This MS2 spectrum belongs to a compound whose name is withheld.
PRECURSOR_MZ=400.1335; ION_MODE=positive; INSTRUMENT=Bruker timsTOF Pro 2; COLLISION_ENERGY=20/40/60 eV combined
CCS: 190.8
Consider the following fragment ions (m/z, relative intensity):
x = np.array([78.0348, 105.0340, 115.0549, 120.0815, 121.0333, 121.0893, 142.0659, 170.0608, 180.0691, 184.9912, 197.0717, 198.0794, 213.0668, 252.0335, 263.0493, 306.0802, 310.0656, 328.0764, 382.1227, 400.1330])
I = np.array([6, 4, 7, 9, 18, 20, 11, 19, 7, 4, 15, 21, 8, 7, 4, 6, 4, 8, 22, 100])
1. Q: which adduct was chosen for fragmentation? [M+H]+
2. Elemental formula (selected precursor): C20H22N3O4S+
3. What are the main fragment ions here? 382.1227 C20H20N3O3S+; 328.0764 C16H14N3O3S+; 306.0802 C15H16NO4S+; 197.0717 C12H9N2O+; 121.0893 C8H11N+; 120.0815 C8H10N+; 105.0340 C7H5O+; 78.0348 C5H4N+
4. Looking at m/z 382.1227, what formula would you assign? C20H20N3O3S+
5. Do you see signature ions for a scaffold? 105.0340 = benzoyl
6. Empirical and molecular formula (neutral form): C20H21N3O4S
7. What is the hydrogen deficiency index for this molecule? 12
8. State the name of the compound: 3-({2-hydroxy-4-azatricyclo[4.2.1.0,3,7]nonan-4-yl}sulfonyl)-N-(pyridin-2-yl)benzamide
9. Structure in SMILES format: O=C(Nc1ccccn1)c1cccc(S(=O)(=O)N2CC3CC4CC3C2C4O)c1
